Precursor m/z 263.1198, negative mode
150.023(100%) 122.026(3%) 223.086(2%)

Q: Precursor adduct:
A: [M-H]-
Q: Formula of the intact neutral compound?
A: C14H17FN2O2
Q: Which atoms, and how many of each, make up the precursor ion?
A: C14H16FN2O2-
Q: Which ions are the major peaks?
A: 150.023 C7H3FN2O-
Q: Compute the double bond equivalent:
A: 7
Q: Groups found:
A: benzene ring, aryl fluoride
Q: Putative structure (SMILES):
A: CCCC1(Nc2nc3c(F)cccc3o2)CCOC1
Q: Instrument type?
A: Bruker timsTOF Pro 2
Q: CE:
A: 40 eV
Q: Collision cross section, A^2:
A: 170.9
